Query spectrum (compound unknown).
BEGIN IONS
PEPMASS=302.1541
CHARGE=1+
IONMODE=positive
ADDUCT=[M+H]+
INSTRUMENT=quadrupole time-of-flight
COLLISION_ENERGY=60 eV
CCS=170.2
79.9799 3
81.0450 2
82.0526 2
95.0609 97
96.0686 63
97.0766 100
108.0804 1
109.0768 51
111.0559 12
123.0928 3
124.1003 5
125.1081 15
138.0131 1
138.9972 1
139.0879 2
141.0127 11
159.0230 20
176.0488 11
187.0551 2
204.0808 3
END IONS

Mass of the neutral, [M+H]+ basis: 302.1541 - 1.0073 = 301.1468 Da
10 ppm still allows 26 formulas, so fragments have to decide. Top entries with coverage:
C11H17F2N7O +1.9 ppm, 96%
C13H23N3O3S +2.7 ppm, 100%
C11H20FN7S -5.5 ppm, 88%
C14H16FN7 +5.7 ppm, 91%
Note: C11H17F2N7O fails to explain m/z 79.9799, but C13H23N3O3S accounts for it as H2NO2S+.
Note: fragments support C13H23N3O3S best. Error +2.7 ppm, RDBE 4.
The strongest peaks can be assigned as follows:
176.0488 C5H10N3O2S+, loss of C8H14O
141.0127 C5H5N2OS+, loss of C8H19NO2
125.1081 C7H13N2+, loss of C6H11NO3S
124.1003 C7H12N2+, loss of C6H12NO3S
109.0768 C6H9N2+, loss of C7H15NO3S
97.0766 C5H9N2+, loss of C8H15NO3S
96.0686 C5H8N2+, loss of C8H16NO3S
95.0609 C5H7N2+, loss of C8H17NO3S
Substructures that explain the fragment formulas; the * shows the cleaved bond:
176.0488 *NS(=O)(=O)c1c(C)nn(*)c1C
125.1081 *c1c(C)nn(CC)c1C
124.1003 *c1c(C)nn(CC)c1C
97.0766 *c1c(C)nn(*)c1C
It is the C13H23N3O3S compound drawn as CCn1nc(C)c(S(=O)(=O)NC2(C)CCOCC2)c1C.
